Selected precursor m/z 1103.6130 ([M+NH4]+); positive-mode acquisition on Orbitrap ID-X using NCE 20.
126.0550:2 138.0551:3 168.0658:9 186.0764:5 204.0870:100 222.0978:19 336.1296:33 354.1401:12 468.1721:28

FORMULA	C54H87NO21
FRAGMENTS	468.1721 C18H30NO13+, 204.0870 C8H14NO5+
CLASS	Prenol lipids / Terpene glycosides
SMILES	CC12CCC3(C(=O)OC4OC(CO)C(O)C(O)C4O)CCC(C)(C)CC3C1=CCC1C3(C)CCC(OC4OC(COC5OCC(O)C(O)C5OC5OCC(O)C(O)C5O)C(O)C(O)C4NC(C)=O)C(C)(C)C3CCC12C
